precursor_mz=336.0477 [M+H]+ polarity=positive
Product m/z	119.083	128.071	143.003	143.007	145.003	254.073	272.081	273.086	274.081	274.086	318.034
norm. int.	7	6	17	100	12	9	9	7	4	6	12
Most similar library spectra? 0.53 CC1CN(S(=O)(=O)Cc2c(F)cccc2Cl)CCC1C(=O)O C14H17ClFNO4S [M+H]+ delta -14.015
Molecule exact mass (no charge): 335.0394
Elemental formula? C13H15ClFNO4S
Losses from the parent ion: H2O (water) to 318.034
Substructures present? carboxylic acid, sulfonamide, benzene ring, piperidine, aryl fluoride, aryl chloride
Tentative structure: O=S(=O)(Cc1c(F)cccc1Cl)N1CCCC(C(=O)O)C1
MS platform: Bruker timsTOF Pro 2
Which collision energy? stepped 20/40/60 eV
Collision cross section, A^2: 161.4
